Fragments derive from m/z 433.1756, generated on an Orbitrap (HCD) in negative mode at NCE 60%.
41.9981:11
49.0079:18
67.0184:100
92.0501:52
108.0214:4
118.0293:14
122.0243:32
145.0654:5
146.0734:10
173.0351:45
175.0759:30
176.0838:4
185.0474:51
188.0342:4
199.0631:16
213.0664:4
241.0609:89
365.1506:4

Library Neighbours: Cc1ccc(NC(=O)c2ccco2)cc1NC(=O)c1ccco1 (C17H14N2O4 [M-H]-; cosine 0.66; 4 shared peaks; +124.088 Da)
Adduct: [M-H]-
Neutral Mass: 434.1842
Candidate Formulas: C19H35N2O3PS2 (+0.5 ppm), C18H31N2O8P (+2.5 ppm), C25H26N2O5 (-3.0 ppm), C31H24F2 (-4.0 ppm); 91 CHNOPSFCl formulas within 5 ppm
Formula: C25H26N2O5
Diagnostic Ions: 41.9981 = cyanate
Smiles: COc1ccc(C2(CNC(=O)c3ccc(NC(=O)c4ccco4)cc3)CCOCC2)cc1
Name: JW 55
